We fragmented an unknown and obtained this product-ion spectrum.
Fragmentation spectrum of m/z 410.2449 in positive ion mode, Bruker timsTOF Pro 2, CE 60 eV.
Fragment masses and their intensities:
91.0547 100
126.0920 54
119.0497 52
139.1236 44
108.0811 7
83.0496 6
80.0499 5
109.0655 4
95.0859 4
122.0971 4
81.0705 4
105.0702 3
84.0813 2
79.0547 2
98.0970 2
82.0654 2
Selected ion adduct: [M+H]+. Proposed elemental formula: C24H31N3O3. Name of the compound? 3-[(3-cycloheptyl-1,2,4-oxadiazol-5-yl)methyl]-1-(2,3-dihydro-1-benzofuran-3-carbonyl)piperidine. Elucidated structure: O=C(C1COc2ccccc21)N1CCCC(Cc2nc(C3CCCCCC3)no2)C1.
